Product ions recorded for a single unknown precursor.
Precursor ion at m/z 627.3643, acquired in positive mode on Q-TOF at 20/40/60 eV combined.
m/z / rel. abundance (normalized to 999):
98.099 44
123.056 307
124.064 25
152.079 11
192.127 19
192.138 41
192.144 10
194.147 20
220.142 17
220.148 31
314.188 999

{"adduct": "[2M+H]+", "neutral_mass": "313.1790", "precursor_ion": "C36H47N6O4+", "fragments": "314.188 C18H24N3O2+; 192.138 C12H18NO+; 123.056 C6H7N2O+", "formula": "C18H23N3O2", "rdbe": "9", "smiles": "c1(C(=O)N2CCC(COc3ccccc3)CC2)cc(CC)n[nH]1"}
